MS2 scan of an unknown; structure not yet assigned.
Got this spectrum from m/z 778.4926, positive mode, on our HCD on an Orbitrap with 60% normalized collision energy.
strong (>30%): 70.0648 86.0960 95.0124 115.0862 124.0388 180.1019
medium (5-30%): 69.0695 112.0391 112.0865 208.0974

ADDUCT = [M+H]+
FORMULA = C36H63N11O8
NAME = 2-furoyl-LIGRLO-amide
SMILES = CCC(C)C(NC(=O)C(CC(C)C)NC(=O)c1ccco1)C(=O)NCC(=O)NC(CCCN=C(N)N)C(=O)NC(CC(C)C)C(=O)NC(CCCN)C(N)=O
